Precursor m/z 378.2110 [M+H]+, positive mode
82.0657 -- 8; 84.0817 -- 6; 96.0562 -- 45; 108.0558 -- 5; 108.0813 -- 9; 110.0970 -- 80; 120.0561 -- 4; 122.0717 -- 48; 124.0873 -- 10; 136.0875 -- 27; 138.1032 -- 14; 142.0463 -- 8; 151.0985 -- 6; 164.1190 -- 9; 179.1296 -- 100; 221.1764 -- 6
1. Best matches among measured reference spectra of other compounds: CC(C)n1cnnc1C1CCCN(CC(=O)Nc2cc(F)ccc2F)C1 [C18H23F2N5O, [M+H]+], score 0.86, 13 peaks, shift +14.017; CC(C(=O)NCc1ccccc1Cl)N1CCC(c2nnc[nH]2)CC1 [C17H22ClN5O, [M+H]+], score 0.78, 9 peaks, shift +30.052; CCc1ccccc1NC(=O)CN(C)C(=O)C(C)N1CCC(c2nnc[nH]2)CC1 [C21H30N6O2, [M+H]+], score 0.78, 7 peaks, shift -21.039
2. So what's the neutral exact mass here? 377.2027
3. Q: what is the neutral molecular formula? C19H25F2N5O
4. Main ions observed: 179.1296 C9H15N4+; 124.0873 C6H10N3+; 122.0717 C6H8N3+; 110.0970 C7H12N+; 108.0813 C7H10N+
5. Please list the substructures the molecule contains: amide, tertiary amine, benzene ring, piperidine, aryl fluoride
6. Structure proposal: CC(C(=O)Nc1cc(F)ccc1F)N1CCCC(c2nncn2C(C)C)C1
7. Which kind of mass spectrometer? Bruker timsTOF Pro 2
8. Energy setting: 60 eV
9. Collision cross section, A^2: 191.9
